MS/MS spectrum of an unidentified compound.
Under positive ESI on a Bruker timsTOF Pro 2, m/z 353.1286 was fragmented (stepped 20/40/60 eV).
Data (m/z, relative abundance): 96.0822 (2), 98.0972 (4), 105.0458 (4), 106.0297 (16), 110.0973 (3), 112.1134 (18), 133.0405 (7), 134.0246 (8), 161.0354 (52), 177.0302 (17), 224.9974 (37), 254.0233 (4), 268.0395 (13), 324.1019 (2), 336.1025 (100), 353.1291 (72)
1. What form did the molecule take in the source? [M+H]+
2. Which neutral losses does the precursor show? H3N (ammonia) to 336.1025
3. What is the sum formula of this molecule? C15H20N4O4S
4. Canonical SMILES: CC1CCCN(S(=O)(=O)c2ccc3[nH]c(=O)[nH]c(=O)c3c2)C1CN
